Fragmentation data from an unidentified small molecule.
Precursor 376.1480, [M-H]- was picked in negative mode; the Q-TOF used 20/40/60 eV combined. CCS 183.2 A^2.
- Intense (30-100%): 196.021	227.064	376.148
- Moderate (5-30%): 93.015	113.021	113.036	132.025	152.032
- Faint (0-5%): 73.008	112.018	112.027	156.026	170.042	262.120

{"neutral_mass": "377.1551", "precursor_ion": "C19H20F2N3O3-", "fragments": "227.064 C10H9F2N2O2-; 196.021 C9H4F2NO2-; 152.032 C8H4F2N-; 132.025 C8H3FN-; 113.036 C4H5N2O2-; 113.021 C6H3F2-; 112.027 C4H4N2O2-; 93.015 C6H2F-", "formula": "C19H21F2N3O3", "rdbe": "10", "groups": "amide, methoxy, benzene ring, pyridine, aryl fluoride", "smiles": "COc1c(C)cnc(CN(C)C(=O)CNC(=O)c2cc(F)cc(F)c2)c1C"}
